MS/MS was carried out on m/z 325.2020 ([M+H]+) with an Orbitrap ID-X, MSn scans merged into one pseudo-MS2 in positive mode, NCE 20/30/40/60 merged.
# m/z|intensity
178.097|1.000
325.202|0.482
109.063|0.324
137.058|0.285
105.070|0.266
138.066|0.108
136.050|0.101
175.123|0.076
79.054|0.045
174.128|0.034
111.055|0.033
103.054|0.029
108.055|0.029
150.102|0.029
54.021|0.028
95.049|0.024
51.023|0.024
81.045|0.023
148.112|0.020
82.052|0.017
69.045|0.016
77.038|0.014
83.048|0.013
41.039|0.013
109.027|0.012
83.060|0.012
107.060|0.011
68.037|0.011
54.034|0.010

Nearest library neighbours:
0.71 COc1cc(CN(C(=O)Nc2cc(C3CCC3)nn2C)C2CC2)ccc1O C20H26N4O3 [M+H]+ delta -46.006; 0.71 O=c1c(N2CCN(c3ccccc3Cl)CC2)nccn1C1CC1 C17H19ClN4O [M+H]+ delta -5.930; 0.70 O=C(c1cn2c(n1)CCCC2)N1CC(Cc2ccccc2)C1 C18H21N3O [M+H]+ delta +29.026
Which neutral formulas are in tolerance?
C19H24N4O (-0.9 ppm), C11H28N6O3S (+1.1 ppm), C11H26ClFN8 (-1.8 ppm), C16H30F2O2S (+3.9 ppm), C16H25FN4O2 (-4.4 ppm); 12 CHNOPSFCl formulas within 5 ppm
Molecular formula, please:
C19H24N4O
Assign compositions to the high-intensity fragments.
178.097 C9H12N3O+; 137.058 C6H7N3O+; 109.063 C5H7N3+
Structure, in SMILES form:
n1(C2CC2)ccnc(N2CCN(CCc3ccccc3)CC2)c1=O
